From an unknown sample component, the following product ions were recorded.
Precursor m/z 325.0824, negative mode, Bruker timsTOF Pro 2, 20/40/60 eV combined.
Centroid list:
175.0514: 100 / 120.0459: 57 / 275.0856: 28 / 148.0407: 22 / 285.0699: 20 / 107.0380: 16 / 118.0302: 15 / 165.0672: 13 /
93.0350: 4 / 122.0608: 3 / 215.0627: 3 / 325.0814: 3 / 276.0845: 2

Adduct [M-H]- -> M = 325.0824 + 1.0073 = 326.0897 Da
Accurate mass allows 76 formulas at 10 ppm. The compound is C15H16F2N2O2S (-1.2 ppm, 8 rings plus double bonds).
Reading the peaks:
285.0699 C15H13N2O2S-, loss of F2H2
275.0856 C14H15N2O2S-, loss of CF2
175.0514 C9H7N2O2-, loss of C6H8F2S
148.0407 C8H6NO2-, loss of C7H9F2NS
120.0459 C7H6NO-, loss of C8H9F2NOS
118.0302 C7H4NO-, loss of C8H11F2NOS
107.0380 C6H5NO-, loss of C9H10F2NOS
The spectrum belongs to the C15H16F2N2O2S compound O=C(CNc1ccccc1OC(F)F)NCCc1cccs1.
